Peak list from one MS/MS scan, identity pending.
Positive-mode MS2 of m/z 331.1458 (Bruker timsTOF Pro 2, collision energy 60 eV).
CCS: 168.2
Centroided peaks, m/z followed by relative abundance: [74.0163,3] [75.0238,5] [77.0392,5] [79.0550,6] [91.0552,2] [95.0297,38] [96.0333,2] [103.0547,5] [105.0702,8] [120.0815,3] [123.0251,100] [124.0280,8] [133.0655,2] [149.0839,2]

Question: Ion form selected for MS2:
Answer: [M+H]+
Question: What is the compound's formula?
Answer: C18H19FN2O3
Question: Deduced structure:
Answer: CC(=O)NCc1ccc(C2CCCN2C(=O)c2ccccc2F)o1
